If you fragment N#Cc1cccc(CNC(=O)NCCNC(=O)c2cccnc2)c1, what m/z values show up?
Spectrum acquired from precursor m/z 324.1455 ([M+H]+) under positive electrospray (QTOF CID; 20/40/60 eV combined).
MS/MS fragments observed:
106.0295 100
192.0777 75
149.0715 74
78.0345 39
166.0987 30
324.1447 12
116.0494 7
Collision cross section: 173.4
